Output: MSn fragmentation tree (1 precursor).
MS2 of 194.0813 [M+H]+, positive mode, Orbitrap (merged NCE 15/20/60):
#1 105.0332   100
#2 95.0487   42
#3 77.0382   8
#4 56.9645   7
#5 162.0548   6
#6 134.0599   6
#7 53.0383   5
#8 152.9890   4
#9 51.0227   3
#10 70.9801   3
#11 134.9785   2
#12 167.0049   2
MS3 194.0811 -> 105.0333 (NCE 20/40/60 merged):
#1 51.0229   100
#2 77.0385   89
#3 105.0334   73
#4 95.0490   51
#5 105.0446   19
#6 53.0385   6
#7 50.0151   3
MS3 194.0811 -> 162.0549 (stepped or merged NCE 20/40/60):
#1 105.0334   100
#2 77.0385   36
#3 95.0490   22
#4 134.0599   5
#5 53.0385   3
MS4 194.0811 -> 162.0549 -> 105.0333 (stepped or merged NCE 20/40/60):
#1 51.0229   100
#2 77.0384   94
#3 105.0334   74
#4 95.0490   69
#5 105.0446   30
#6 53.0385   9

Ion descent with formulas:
C10H12NO3+ -(C3H7NO2)-> C7H5O+
C10H12NO3+ -(CH4O)-> C9H8NO2+ -(C2H3NO)-> C7H5O+
1. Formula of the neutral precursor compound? C10H11NO3
2. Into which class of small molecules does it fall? Benzene and substituted derivatives
3. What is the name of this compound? N-Benzoyl-DL-alanine
4. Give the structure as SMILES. CC(NC(=O)c1ccccc1)C(=O)O
